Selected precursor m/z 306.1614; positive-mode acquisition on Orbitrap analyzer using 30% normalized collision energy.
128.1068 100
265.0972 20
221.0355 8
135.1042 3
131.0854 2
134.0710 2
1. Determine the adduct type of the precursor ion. [M+H]+
2. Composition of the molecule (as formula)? C16H20FN3O2
3. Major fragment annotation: 128.1068 C7H14NO+
4. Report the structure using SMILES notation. CC(c1nc(-c2ccc(F)c(C)c2)no1)N1CCOC(C)C1
